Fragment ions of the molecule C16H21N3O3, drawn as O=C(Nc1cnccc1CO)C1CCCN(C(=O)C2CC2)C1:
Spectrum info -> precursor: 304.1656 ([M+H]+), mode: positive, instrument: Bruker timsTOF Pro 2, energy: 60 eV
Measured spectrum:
m/z:69.0340; rel:0.03; assignment:C4H5O+
m/z:80.0500; rel:0.13; assignment:C5H6N+
m/z:82.0655; rel:0.03; assignment:C5H8N+
m/z:84.0814; rel:1.00; assignment:C5H10N+
m/z:95.0614; rel:0.03; assignment:C5H7N2+
m/z:107.0610; rel:0.46; assignment:C6H7N2+
m/z:108.0444; rel:0.03; assignment:C6H6NO+
m/z:112.0764; rel:0.40; assignment:C6H10NO+
m/z:119.0605; rel:0.07; assignment:C7H7N2+
m/z:123.0562; rel:0.03; assignment:C6H7N2O+
m/z:125.0715; rel:0.27; assignment:C6H9N2O+
m/z:133.0766; rel:0.03; assignment:C8H9N2+
m/z:137.0709; rel:0.03; assignment:C7H9N2O+
m/z:151.0512; rel:0.04; assignment:C7H7N2O2+
m/z:175.0872; rel:0.05; assignment:C10H11N2O+
m/z:189.1035; rel:0.04; assignment:C11H13N2O+
CCS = 170.9
